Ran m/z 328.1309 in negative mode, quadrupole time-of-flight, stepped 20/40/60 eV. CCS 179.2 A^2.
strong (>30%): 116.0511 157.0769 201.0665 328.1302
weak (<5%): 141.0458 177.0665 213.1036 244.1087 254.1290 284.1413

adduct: [M-H]-
formula: C17H19N3O4
groups: carboxylic acid, amide, benzene ring, morpholine, pyrazole
smiles: c1(C)nn(-c2ccccc2)cc1C(=O)N1CCOC(CC(=O)O)C1
